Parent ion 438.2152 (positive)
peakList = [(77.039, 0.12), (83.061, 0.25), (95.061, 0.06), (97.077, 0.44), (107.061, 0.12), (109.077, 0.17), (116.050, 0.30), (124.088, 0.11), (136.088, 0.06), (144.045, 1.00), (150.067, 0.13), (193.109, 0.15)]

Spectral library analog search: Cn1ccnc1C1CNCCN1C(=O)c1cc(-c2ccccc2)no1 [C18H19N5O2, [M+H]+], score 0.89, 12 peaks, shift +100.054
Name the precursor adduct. [M+H]+
Molecule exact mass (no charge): 437.2063
Formula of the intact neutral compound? C23H27N5O4
Ion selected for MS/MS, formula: C23H28N5O4+
Which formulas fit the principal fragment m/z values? 144.045 C9H6NO+, 116.050 C8H6N+, 109.077 C6H9N2+, 97.077 C5H9N2+, 83.061 C4H7N2+
Are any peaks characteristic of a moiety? 77.039 = phenyl
Candidate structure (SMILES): Cn1ccnc1C1CN(C(=O)OC(C)(C)C)CCN1C(=O)c1cc(-c2ccccc2)no1
Instrument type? Bruker timsTOF Pro 2
Collision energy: 60 eV
CCS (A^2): 212.4
